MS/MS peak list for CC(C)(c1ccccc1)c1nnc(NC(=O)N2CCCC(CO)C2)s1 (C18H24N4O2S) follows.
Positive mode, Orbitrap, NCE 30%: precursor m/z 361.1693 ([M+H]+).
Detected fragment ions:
strong (>30%): 116.107 [C6H14NO+] 246.070 [C12H12N3OS+]
medium (5-30%): 88.039 98.096 [C6H12N+] 142.086 [C7H12NO2+] 220.090 [C11H14N3S+]
weak (<5%): 361.170 [C18H25N4O2S+]
